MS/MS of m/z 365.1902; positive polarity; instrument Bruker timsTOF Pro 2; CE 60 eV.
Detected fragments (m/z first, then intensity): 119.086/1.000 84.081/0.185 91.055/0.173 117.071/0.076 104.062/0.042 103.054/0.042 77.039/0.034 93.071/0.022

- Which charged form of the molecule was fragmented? [M+H]+
- Neutral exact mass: 364.1821
- Assigned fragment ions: 119.086 C9H11+, 117.071 C9H9+, 104.062 C8H8+, 103.054 C8H7+, 91.055 C7H7+, 84.081 C5H10N+, 77.039 C6H5+
- Formula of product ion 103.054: C8H7+
- Characteristic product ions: 91.055 = benzyl/tropylium, 84.081 = tetrahydropyridinium (piperidine type), 77.039 = phenyl
- Provide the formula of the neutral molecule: C19H28N2O3S
- What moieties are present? amide; tertiary amine; benzene ring; piperidine
- Structure, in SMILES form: Cc1ccc(C)c(CC(=O)N2CCC(N3CCS(=O)(=O)CC3)CC2)c1
